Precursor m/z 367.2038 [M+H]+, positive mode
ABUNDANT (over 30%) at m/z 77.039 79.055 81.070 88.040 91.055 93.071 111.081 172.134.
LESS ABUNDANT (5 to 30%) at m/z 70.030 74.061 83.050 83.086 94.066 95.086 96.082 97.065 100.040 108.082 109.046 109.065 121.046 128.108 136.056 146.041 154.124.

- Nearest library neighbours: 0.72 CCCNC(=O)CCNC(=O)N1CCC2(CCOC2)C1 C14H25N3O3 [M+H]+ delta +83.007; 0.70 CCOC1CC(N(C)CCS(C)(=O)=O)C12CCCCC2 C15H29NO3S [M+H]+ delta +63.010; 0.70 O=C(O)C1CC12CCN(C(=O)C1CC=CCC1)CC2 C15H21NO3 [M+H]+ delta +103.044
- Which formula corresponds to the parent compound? C19H27FN2O4
- Are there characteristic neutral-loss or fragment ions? 109.046 = fluorobenzyl; 91.055 = benzyl/tropylium
- DBE: 7
- Which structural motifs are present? methoxy, urea, benzene ring, aryl fluoride
- Enter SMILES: c1cc(C(CNC(=O)N2CCOCC3(CCOCC3)C2)OC)ccc1F
- Instrument: Bruker timsTOF Pro 2
- Which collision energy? 60 eV
- Collision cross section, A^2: 181.4
